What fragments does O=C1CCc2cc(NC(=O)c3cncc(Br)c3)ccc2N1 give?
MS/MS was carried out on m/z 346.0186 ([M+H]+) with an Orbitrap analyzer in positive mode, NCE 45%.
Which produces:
m_z:79.0414 | height:5 | assignment:C5H5N+; m_z:96.0442 | height:7; m_z:122.0598 | height:9; m_z:155.9440 | height:6 | assignment:C5H3BrN+; m_z:156.9524 | height:4 | assignment:C5H4BrN+; m_z:157.9599 | height:53 | assignment:C5H5BrN+; m_z:161.0708 | height:5 | assignment:C9H9N2O+; m_z:162.0787 | height:41 | assignment:C9H10N2O+; m_z:173.9550 | height:13; m_z:183.9393 | height:100 | assignment:C6H3BrNO+; m_z:266.0927 | height:10 | assignment:C15H12N3O2+; m_z:304.0086 | height:22 | assignment:C13H11BrN3O+; m_z:328.0078 | height:28 | assignment:C15H11BrN3O+; m_z:346.0186 | height:77 | assignment:C15H13BrN3O2+
